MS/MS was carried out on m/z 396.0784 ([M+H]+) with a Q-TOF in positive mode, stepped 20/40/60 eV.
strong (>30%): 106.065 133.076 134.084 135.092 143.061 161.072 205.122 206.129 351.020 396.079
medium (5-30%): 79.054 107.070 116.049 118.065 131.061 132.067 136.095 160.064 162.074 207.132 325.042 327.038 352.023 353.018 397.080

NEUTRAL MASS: 395.0707
PRECURSOR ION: C17H19ClN3O4S+
FRAGMENTS: 161.072 C9H9N2O+; 135.092 C8H11N2+; 106.065 C7H8N+
FORMULA: C17H18ClN3O4S
RDBE: 10
GROUPS: phenol; aniline nitrogen; sulfonamide; urea; benzene ring; aryl chloride
SMILES: CCNC(=O)N1CCc2ccc(NS(=O)(=O)c3cccc(Cl)c3O)cc21
